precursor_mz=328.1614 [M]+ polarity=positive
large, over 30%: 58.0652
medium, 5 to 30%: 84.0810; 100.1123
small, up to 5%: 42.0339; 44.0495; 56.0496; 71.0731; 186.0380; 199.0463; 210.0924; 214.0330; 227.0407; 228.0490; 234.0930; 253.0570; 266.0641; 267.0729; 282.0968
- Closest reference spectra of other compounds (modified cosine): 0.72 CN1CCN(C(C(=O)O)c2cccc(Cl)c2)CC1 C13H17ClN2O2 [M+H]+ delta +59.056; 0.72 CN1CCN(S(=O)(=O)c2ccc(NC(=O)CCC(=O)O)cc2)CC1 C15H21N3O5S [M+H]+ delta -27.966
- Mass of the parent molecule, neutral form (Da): 328.1609
- Candidate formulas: C15H27ClF2O3 (+0.8 ppm), C16H22F6 (-1.9 ppm), C11H26ClFN6S (+2.2 ppm), C13H23F3N2O4 (+2.9 ppm), C19H24N2OS (+3.1 ppm); 21 CHNOPSFCl formulas within 5 ppm
- Neutral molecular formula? C19H24N2OS
- For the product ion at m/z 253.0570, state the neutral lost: C4H13N
- Predicted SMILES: COc1ccc2c(c1)N(CC(C)CN(C)C)c1ccccc1S2
- Annotated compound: Levomepromazine
- Instrument: Orbitrap ID-X
- Collision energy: 60% (normalized)
